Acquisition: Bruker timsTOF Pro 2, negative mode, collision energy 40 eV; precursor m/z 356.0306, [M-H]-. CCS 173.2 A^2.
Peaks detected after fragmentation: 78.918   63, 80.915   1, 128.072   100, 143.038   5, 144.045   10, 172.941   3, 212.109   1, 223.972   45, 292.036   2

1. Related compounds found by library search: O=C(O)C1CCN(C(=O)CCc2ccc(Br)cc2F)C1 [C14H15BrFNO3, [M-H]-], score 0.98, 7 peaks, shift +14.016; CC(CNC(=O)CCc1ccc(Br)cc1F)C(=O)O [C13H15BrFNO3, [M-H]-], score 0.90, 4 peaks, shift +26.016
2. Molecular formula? C15H17BrFNO3
3. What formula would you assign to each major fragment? 223.972 C9H7BrNO-; 128.072 C6H10NO2-; 78.918 Br-
4. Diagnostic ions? 78.918 = bromide
5. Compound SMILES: CC1(C(=O)O)CCN(C(=O)CCc2ccc(Br)cc2F)C1
